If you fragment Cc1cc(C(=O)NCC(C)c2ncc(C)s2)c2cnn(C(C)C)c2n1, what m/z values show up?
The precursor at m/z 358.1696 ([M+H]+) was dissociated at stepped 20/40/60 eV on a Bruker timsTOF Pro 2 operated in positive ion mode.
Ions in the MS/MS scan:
132.057 ... 85
133.064 ... 77
134.072 ... 48
140.054 ... 1000
174.104 ... 138
189.078 ... 87
202.098 ... 52
358.170 ... 643
CCS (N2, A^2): 194.7
